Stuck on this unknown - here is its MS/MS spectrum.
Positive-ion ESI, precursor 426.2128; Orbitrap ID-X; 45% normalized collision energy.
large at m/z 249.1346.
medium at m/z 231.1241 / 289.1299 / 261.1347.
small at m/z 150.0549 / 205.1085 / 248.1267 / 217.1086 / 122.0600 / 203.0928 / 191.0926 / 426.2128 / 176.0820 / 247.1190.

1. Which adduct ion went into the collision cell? [M+H]+
2. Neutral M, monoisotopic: 425.2063
3. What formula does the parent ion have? C22H28N5O4+
4. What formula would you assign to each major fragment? 289.1299 C14H17N4O3+, 261.1347 C13H17N4O2+, 249.1346 C12H17N4O2+, 231.1241 C12H15N4O+, 150.0549 C8H8NO2+
5. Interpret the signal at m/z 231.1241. C12H15N4O+
6. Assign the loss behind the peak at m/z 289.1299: C8H11NO
7. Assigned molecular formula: C22H27N5O4
8. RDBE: 12
9. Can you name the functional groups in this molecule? amide; benzene ring; morpholine; pyrimidine
10. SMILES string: CCOc1ccc(NC(=O)Cn2c(N3CCOCC3)nc3cc(C)n(C)c3c2=O)cc1
11. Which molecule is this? 2-[5,6-DIMETHYL-2-(MORPHOLIN-4-YL)-4-OXO-3H,4H,5H-PYRROLO[3,2-D]PYRIMIDIN-3-YL]-N-(4-ETHOXYPHENYL)ACETAMIDE
